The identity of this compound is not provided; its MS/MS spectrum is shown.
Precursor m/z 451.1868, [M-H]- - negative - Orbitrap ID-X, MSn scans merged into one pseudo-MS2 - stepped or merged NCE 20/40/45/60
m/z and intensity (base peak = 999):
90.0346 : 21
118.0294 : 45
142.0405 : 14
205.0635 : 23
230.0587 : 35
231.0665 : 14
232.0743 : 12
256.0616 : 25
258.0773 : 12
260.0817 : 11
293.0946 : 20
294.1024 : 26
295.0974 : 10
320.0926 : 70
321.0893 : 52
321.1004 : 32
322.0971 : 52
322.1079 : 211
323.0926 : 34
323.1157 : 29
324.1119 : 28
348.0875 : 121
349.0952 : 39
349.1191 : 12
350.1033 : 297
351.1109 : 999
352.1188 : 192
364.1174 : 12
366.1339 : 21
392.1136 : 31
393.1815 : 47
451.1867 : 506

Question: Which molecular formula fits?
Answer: C26H24N6O2
Question: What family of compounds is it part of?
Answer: Benzodiazines
Question: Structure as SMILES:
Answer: CC(C)NC(=O)COc1cccc(-c2nc(Nc3ccc4[nH]ncc4c3)c3ccccc3n2)c1
